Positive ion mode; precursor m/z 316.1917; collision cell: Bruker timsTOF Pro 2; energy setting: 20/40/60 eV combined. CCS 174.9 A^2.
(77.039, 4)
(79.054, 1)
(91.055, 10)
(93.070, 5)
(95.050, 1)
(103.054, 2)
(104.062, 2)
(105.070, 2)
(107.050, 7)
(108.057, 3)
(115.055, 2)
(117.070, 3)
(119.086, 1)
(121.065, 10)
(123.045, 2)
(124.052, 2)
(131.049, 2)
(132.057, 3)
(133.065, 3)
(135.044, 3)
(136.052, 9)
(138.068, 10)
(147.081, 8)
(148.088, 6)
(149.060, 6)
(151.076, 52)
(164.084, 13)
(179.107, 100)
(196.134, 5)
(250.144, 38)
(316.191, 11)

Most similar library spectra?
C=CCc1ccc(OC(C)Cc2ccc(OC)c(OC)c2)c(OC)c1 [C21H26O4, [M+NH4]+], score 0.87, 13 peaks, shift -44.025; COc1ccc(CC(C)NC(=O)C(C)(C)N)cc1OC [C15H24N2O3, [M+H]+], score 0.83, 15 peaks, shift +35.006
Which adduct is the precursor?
[M+H]+
Anyone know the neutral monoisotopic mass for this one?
315.1834
Formula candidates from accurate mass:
C14H28F3NOS (+0.2 ppm), C12H25N7OS (+0.9 ppm), C9H26FN7O2S (-2.7 ppm), C19H25NO3 (+3.1 ppm), C14H23F2N5O (-8.4 ppm); 17 CHNOPSFCl formulas within 10 ppm
Best-fit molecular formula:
C19H25NO3
Interpreted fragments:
250.144 C14H20NO3+; 179.107 C11H15O2+; 151.076 C9H11O2+
Which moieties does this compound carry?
amide; methoxy; benzene ring
Proposed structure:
COc1cc(CC(C)NC(=O)C2CC3C=CC2C3)ccc1OC
